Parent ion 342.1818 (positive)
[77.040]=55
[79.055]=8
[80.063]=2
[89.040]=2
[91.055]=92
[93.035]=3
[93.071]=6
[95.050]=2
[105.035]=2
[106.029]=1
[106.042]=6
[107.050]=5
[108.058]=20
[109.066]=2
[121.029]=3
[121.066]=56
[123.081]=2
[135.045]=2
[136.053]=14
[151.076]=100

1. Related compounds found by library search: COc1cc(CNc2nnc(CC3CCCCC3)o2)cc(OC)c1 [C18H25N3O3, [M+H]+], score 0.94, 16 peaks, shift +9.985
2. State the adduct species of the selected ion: [M+H]+
3. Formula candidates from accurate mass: C19H23N3O3 (+1.7 ppm), C15H27F3NO2P (+4.0 ppm), C14H23F4N3O2 (+5.5 ppm), C14H29FNO5P (-6.5 ppm), C15H19N9O (+9.6 ppm); 40 CHNOPSFCl formulas within 10 ppm
4. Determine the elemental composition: C19H23N3O3
5. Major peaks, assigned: 151.076 C9H11O2+, 121.066 C8H9O+, 121.029 C7H5O2+, 107.050 C7H7O+, 93.071 C7H9+, 91.055 C7H7+, 79.055 C6H7+, 77.040 C6H5+
6. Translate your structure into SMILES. COc1cc(CN2CCC(NC(=O)c3cccnc3)C2)cc(OC)c1
7. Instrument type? Bruker timsTOF Pro 2
8. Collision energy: 60 eV
9. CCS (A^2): 187.3
